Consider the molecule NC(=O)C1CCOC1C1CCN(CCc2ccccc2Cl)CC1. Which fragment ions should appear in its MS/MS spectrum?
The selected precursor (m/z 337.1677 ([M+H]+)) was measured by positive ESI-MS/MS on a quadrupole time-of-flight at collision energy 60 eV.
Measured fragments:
**tall (over 30%)** 103.0548 [C8H7+], 139.0313 [C8H8Cl+]
**medium (5 to 30%)** 77.0391 [C6H5+]
**short (up to 5%)** 79.0547 [C6H7+], 81.0709 [C6H9+], 91.0552 [C7H7+], 102.0469 [C8H6+], 108.0815 [C7H10N+]
Ion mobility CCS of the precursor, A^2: 176.1
